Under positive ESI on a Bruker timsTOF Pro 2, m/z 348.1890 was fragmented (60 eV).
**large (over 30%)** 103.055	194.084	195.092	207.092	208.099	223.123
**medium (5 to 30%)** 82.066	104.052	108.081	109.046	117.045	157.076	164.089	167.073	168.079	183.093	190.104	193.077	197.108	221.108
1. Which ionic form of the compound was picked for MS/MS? [M+H]+
2. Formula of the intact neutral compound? C19H23F2N3O
3. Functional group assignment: tertiary amine, benzene ring, piperidine, pyrimidine
4. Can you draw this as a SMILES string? FC(F)COCCN1CCC(c2nccc(-c3ccccc3)n2)CC1
